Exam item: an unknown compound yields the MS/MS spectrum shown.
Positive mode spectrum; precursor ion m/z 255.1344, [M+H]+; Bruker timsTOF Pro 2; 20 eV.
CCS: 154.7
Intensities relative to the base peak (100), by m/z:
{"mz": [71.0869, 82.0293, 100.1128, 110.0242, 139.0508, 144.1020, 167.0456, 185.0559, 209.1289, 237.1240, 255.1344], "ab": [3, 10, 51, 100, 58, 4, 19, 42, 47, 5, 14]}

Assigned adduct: [M+H]+. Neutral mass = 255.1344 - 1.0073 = 254.1271 Da.
Candidates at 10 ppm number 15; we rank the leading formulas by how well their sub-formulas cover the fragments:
C12H18N2O4 +1.8 ppm, 99%
C7H19ClN6O2 +5.2 ppm, 50%
C10H20F2N2OS +2.7 ppm, 34%
Best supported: C12H18N2O4, mass error +1.8 ppm, RDBE 5.
Fragment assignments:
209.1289 C11H17N2O2+, loss of formic acid (or H2O + CO) (CH2O2)
185.0559 C7H9N2O4+, loss of C5H10
167.0456 C7H7N2O3+, loss of C5H12O
139.0508 C6H7N2O2+, loss of C6H12O2
110.0242 C5H4NO2+, loss of C7H15NO2
100.1128 C6H14N+, loss of C6H5NO4
82.0293 C4H4NO+, loss of C8H15NO3
Substructure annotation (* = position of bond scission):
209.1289 *CN(CC(C)(C)C)C(=O)c1ocnc1C
185.0559 *N(CC(=O)O)C(=O)c1ocnc1C
167.0456 *C(=O)CN(*)C(=O)c1ocnc1C
110.0242 *C(=O)c1ocnc1C
Output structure Cc1ncoc1C(=O)N(CC(=O)O)CC(C)(C)C, formula C12H18N2O4.
